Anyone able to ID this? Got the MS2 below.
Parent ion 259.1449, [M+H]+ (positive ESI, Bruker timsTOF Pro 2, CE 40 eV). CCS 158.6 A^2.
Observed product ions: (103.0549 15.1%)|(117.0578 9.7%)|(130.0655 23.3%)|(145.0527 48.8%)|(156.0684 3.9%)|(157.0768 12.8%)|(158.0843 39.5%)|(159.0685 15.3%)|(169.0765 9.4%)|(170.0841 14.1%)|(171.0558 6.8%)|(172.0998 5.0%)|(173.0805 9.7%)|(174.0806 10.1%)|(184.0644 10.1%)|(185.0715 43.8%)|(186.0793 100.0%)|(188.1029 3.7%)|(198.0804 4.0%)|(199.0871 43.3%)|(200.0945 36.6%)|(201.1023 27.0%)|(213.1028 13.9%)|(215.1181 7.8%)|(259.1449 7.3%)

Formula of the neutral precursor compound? C15H18N2O2. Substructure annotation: methoxy, aniline nitrogen, benzene ring, pyridine, morpholine. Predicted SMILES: COc1cccc2c(N3CCOC(C)C3)nccc12.
